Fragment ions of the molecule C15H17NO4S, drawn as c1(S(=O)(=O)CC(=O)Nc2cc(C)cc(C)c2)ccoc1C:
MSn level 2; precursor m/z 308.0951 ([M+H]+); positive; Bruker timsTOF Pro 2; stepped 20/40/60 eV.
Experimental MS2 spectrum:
high [above 30% of base peak]: 122.0975; 144.9964
mid [5-30%]: 97.0290; 105.0708; 107.0743; 162.0927; 290.0854; 308.0953
CCS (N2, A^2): 173.0
